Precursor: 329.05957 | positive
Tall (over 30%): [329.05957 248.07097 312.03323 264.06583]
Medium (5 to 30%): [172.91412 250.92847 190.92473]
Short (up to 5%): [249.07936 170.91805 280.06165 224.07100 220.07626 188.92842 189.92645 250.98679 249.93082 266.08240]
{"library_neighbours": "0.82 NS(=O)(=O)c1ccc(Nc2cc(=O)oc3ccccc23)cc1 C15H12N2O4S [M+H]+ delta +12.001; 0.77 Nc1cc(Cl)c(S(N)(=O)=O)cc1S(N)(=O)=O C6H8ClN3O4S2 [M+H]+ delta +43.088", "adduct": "[M+H]+", "candidate_formulas": "C9H17F4O4PS (+0.5 ppm), C16H12N2O4S (+1.6 ppm), C7H16Cl2F2N4O4 (+1.9 ppm), C15H17ClO4S (-4.0 ppm); 55 CHNOPSFCl formulas within 5 ppm", "formula": "C16H12N2O4S", "fragments": "312.03323 C16H10NO4S+; 249.07936 C16H11NO2+; 248.07097 C16H10NO2+", "smiles": "NS(=O)(=O)c1ccc(NC2=CC(=O)c3ccccc3C2=O)cc1", "instrument": "Orbitrap ID-X", "collision_energy": "20% (normalized)"}
